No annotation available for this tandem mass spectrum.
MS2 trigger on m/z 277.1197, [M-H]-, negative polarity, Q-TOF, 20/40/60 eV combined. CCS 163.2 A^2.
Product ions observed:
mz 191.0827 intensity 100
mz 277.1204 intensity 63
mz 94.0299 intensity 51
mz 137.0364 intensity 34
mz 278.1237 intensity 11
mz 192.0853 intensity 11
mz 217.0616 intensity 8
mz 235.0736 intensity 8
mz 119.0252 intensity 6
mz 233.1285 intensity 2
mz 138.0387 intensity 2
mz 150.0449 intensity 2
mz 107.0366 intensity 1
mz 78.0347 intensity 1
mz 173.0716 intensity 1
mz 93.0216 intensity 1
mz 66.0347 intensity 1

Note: [M-H]- assumed; M = 277.1197 + 1.0073 = 278.1270 Da.
At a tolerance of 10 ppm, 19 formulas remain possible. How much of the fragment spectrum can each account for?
C14H18N2O4 +1.1 ppm, 90%
C9H19ClN6O2 +4.2 ppm, 72%
C12H23O5P -4.8 ppm, 60%
C8H19N6O3P +4.9 ppm, 87%
C12H15FN6O -7.8 ppm, 86%
Coverage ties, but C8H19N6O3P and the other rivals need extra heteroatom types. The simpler C14H18N2O4 is right (+1.1 ppm; RDBE 7).
Candidate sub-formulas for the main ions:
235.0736 C11H11N2O4-, loss of propene (C3H6)
217.0616 C11H9N2O3-, loss of C3H8O
191.0827 C10H11N2O2-, loss of C4H6O2
137.0364 C6H5N2O2-, loss of C8H12O2
119.0252 C6H3N2O-, loss of C8H14O3
94.0299 C5H4NO-, loss of C9H13NO3
Substructure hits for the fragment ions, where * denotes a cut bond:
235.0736 *Oc1cccnc1C(=O)N1CCC(C(=O)O)C1
217.0616 *c1cccnc1C(=O)N1CCC(C(=O)O)C1
94.0299 *Oc1cccnc1*
Compound: 1-[3-(propan-2-yloxy)pyridine-2-carbonyl]pyrrolidine-3-carboxylic acid. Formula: C14H18N2O4. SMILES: CC(C)Oc1cccnc1C(=O)N1CCC(C(=O)O)C1.
